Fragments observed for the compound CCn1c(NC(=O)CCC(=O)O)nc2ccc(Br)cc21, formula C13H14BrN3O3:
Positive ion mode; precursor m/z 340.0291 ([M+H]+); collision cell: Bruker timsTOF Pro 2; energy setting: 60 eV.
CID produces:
peak 133.0643 I=100
peak 146.0712 I=16
peak 159.0431 I=17
peak 161.0961 I=10
peak 210.9744 I=20
peak 211.9824 I=48 (C7H7BrN3+)
peak 237.9615 I=8 (C8H5BrN3O+)
peak 240.0142 I=28 (C9H11BrN3+)
CCS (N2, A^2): 167.8
